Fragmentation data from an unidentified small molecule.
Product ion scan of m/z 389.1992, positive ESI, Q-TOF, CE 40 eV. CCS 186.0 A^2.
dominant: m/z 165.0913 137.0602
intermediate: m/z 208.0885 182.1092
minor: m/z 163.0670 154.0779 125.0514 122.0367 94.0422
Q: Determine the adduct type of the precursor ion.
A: [M+H]+
Q: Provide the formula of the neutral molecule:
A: C20H25FN4O3
Q: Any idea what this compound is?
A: 1-[(3-ethoxy-4-methoxyphenyl)methyl]-3-[1-(3-fluoropyridin-2-yl)pyrrolidin-3-yl]urea
Q: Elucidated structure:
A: CCOc1cc(CNC(=O)NC2CCN(c3ncccc3F)C2)ccc1OC
